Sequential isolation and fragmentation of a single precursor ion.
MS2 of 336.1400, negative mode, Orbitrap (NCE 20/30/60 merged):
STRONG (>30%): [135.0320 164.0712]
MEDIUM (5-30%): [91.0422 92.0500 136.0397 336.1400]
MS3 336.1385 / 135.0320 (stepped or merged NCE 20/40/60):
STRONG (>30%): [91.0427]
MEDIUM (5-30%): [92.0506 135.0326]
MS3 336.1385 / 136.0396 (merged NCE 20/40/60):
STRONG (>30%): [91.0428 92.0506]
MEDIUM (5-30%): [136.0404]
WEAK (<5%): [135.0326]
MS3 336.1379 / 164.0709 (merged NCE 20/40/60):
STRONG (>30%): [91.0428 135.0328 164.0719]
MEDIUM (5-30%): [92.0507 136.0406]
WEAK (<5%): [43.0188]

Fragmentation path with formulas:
C16H22N3O3S-, minus C9H17N2OS gives C7H5NO2-
C16H22N3O3S-, minus C9H16N2OS gives C7H6NO2-
C16H22N3O3S-, minus C7H12N2OS gives C9H10NO2-
Identify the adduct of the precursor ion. [M-H]-
Q: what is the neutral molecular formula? C16H23N3O3S
Inferred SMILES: CCOC(=O)c1ccc(NC(=S)NCCN2CCOCC2)cc1
